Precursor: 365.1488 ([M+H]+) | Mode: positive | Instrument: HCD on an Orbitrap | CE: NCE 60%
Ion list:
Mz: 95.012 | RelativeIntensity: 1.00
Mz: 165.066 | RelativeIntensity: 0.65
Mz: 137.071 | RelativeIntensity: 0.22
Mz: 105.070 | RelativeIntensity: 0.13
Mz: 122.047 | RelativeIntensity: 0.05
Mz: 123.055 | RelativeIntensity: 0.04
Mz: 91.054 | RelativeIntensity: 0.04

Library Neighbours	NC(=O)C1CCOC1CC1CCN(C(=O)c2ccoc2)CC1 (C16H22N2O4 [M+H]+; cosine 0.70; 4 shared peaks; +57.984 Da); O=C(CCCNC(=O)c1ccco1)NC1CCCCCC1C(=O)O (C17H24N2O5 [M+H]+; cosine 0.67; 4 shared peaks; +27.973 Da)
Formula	C21H20N2O4
Fragments	165.066 C8H9N2O2+, 137.071 C7H9N2O+, 95.012 C5H3O2+
Diagnostic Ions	91.054 = benzyl/tropylium
Groups	amide, methoxy, benzene ring, furan
Smiles	COc1ccc(NC(=O)CCc2ccccc2)cc1NC(=O)c1ccco1
